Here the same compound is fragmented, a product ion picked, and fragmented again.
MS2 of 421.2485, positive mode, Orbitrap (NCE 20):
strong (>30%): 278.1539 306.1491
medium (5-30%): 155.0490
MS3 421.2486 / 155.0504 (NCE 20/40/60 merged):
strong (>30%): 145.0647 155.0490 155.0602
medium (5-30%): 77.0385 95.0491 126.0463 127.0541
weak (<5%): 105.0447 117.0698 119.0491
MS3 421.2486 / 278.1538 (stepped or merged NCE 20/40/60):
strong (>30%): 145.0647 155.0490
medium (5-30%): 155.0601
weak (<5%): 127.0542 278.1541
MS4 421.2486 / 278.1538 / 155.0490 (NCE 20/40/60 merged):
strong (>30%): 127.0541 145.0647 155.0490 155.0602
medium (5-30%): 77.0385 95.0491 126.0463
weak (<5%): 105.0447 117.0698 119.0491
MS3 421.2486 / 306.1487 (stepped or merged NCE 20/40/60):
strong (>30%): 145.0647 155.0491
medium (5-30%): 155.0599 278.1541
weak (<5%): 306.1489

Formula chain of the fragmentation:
C26H33N2O3+, minus C7H13NO2 gives C19H20NO+, minus C8H13N gives C11H7O+
C26H33N2O3+, minus C6H13NO gives C20H20NO2+
- The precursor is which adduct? [M+H]+
- Give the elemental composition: C26H32N2O3
- Predicted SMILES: O=C(C1CC2CCCCC2N1C(=O)c1ccc2ccccc2c1)N1CCCC(O)CC1
